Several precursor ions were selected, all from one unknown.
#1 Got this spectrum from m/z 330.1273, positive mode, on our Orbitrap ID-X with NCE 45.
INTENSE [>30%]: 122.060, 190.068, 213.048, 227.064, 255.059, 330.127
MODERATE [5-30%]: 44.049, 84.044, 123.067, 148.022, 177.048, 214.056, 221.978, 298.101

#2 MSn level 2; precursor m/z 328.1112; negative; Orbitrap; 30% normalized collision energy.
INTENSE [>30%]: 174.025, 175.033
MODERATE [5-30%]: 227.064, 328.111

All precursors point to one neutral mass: 329.1200 from 330.1273 as [M+H]+; 329.1185 from 328.1112 as [M-H]-.
Anyone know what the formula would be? C17H19N3O2S
Which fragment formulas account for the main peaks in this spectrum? from the [M+H]+ precursor, 298.101 C16H16N3OS+, 255.059 C14H11N2OS+, 227.064 C13H11N2S+, 214.056 C12H10N2S+, 213.048 C12H9N2S+
Translate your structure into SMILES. COCCNC(=O)CCc1csc2nc(-c3ccccc3)cn12
